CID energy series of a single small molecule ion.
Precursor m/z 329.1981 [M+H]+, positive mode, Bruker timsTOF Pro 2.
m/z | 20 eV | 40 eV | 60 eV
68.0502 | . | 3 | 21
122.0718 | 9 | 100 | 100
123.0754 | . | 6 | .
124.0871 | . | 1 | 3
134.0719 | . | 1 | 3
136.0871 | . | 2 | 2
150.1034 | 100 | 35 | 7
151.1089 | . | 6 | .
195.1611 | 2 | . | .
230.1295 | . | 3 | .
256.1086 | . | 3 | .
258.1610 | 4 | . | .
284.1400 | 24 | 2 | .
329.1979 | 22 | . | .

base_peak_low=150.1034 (C8H12N3+); base_peak_high=122.0718 (C6H8N3+)
{"fragments": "284.1400 C16H18N3O2+; 150.1034 C8H12N3+; 122.0718 C6H8N3+", "formula": "C18H24N4O2", "smiles": "CCNC(=O)c1cccc(C)c1OCc1nnc(C2CCC2)n1C", "name": "2-[(5-cyclobutyl-4-methyl-4H-1,2,4-triazol-3-yl)methoxy]-N-ethyl-3-methylbenzamide"}
